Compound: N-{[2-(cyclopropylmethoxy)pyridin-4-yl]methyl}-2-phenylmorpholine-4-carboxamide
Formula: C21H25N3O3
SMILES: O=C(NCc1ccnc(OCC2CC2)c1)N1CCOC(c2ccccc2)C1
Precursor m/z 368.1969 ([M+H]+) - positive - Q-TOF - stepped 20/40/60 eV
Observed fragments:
91.0548; 5 / 105.0704; 6 / 117.0646; 5 / 118.0660; 5 / 119.0750; 10 / 120.0811; 10 / 129.0703; 6 / 146.0972; 8 / 151.0509; 17 / 164.1078; 77 / 205.0979; 4 / 314.1511; 100 / 368.1981; 39
